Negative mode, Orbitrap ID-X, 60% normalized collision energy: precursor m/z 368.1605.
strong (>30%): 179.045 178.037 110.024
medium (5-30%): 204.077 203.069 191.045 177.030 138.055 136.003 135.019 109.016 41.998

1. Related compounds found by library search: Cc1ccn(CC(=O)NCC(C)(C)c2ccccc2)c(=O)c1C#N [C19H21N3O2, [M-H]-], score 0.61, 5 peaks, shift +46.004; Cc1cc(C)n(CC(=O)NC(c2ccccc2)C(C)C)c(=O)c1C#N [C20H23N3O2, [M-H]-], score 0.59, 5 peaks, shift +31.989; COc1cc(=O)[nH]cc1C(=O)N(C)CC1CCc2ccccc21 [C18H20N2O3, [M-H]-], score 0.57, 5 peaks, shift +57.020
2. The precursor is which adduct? [M-H]-
3. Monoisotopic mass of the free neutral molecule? 369.1689
4. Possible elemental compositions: C14H24N7O3P (-0.1 ppm), C21H24FN3S (+0.8 ppm), C12H27N5O6S (-1.2 ppm), C13H20FN9O3 (+1.3 ppm), C20H23N3O4 (-2.9 ppm); 34 CHNOPSFCl formulas within 5 ppm
5. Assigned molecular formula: C20H23N3O4
6. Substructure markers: 41.998 = cyanate
7. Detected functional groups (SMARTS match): amide; lactam; benzene ring; pyridine
8. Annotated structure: Cc1ccccc1C(=O)NCCN1CCn2cc(OCC)c(=O)cc2C1=O
